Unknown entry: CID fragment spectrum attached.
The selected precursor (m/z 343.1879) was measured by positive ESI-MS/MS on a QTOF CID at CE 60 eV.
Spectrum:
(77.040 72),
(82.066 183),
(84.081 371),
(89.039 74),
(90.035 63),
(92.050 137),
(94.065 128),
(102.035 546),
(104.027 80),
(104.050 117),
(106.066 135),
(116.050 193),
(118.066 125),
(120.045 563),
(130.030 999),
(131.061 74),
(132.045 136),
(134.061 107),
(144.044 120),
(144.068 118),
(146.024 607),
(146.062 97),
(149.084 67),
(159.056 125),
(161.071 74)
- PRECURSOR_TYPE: [M+H]+
- Elemental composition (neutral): C17H22N6O2
- Structure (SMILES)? c1c(C(=O)Nc2ccc(C(=O)NCC)cc2)nnn1C1CCNCC1
